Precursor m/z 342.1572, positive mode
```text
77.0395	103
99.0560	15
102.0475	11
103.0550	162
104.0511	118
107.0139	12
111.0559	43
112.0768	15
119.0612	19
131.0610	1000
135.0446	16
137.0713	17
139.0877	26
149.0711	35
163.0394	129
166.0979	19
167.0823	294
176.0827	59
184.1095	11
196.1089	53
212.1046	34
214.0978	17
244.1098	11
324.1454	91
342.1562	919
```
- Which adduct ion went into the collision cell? [M+H]+
- Monoisotopic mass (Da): 341.1488
- Formulas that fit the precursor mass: C17H19N5O3 (+3.3 ppm), C11H21F2N5O5 (-3.4 ppm), C17H19F4N3 (-4.7 ppm), C10H24FN7OS2 (+9.2 ppm); 43 CHNOPSFCl formulas within 10 ppm
- What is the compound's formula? C17H19N5O3
- What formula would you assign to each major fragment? 324.1454 C17H18N5O2+; 196.1089 C9H14N3O2+; 176.0827 C9H10N3O+; 167.0823 C8H11N2O2+; 149.0711 C8H9N2O+; 131.0610 C8H7N2+; 111.0559 C5H7N2O+; 77.0395 C6H5+
- Which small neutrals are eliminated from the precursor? H2O (water) to 324.1454
- Functional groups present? amide, benzene ring, pyrazole
- What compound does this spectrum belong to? 2-(1H-indazol-1-yl)-N-[(3S,4S)-4-[(1-methyl-1H-pyrazol-4-yl)oxy]oxolan-3-yl]acetamide
- Elucidated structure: Cn1cc(OC2COCC2NC(=O)Cn2ncc3ccccc32)cn1
- Instrument: Bruker timsTOF Pro 2
- Which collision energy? 20/40/60 eV combined
- Collision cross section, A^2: 174.8
